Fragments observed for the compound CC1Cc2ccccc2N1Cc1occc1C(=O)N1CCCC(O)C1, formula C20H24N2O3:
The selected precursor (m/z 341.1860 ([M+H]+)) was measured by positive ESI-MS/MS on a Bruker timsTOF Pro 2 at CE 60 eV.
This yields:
[81.0346, 5%] (C5H5O+)
[109.0293, 100%] (C6H5O2+)
[117.0586, 3%] (C8H7N+)
[118.0659, 17%] (C8H8N+)
[125.0244, 3%]
[132.0817, 4%] (C9H10N+)
[143.0749, 2%] (C10H9N+)
[168.0818, 3%] (C12H10N+)
[199.0643, 5%] (C12H9NO2+)
[208.0762, 2%] (C14H10NO+)
[224.0726, 3%] (C14H10NO2+)
[225.0790, 2%] (C14H11NO2+)
CCS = 179.4
